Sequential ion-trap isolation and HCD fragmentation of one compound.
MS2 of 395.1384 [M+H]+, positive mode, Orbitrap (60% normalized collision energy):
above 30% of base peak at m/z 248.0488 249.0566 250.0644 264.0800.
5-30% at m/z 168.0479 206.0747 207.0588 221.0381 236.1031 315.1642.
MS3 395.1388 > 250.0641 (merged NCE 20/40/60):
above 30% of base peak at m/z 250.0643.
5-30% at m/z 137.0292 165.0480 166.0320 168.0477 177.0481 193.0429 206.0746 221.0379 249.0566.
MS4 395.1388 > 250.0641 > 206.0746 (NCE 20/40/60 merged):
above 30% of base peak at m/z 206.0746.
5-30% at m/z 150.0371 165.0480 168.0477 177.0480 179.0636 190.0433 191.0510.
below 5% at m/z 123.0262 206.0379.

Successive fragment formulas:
C17H23N4O5S+ -(C6H11NO3)-> C11H12N3O2S+ -(CO2)-> C10H12N3S+
Neutral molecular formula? C17H22N4O5S. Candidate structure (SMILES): CCOC(=O)CNC(=O)CSc1c(CC)cnc2c1c(=O)n(C)c(=O)n2C.
